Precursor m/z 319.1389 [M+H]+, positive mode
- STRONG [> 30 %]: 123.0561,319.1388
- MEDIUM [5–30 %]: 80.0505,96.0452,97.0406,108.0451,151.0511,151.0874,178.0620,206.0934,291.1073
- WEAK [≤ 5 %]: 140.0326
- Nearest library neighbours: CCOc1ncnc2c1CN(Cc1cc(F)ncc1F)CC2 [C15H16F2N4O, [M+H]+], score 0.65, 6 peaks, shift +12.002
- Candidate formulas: C13H17F3N4O2 (+4.0 ppm), C15H24ClFN2S (-5.2 ppm), C16H14N8 (-7.9 ppm); 46 CHNOPSFCl formulas within 10 ppm
- what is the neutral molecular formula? C13H17F3N4O2
- Which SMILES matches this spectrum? CCOc1ncnc2c1CN(C(=O)N(C)CC(F)(F)F)CC2
- Assigned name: 4-ethoxy-N-methyl-N-(2,2,2-trifluoroethyl)-5H,6H,7H,8H-pyrido[4,3-d]pyrimidine-6-carboxamide
- Which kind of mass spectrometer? Bruker timsTOF Pro 2
- Energy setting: 20/40/60 eV combined
- Collision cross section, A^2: 165.8
